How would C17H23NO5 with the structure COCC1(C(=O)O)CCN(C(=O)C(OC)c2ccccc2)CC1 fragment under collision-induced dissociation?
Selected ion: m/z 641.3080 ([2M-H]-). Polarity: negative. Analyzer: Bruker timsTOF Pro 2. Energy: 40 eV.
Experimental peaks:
tall: 320.151 | medium: 229.111 244.134
CCS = 255.7
